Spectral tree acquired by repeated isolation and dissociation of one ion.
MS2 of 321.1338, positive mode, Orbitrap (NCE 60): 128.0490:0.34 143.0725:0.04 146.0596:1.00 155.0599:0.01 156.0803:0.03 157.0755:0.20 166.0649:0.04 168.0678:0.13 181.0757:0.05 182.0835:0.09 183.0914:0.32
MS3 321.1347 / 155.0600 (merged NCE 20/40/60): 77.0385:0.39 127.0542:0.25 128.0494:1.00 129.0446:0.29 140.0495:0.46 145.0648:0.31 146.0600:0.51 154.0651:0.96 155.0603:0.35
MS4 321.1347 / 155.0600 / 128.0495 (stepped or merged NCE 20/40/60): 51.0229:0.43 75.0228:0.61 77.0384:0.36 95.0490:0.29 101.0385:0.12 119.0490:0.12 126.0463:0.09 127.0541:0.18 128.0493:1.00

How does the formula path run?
C18H17N4O2+, minus C8H10N2O2 gives C10H7N2+, minus CHN gives C9H6N+
{"adduct": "[M+H]+", "formula": "C18H16N4O2", "smiles": "NC(=O)c1cc(OC2CN(c3ccc4ccccc4n3)C2)ccn1"}
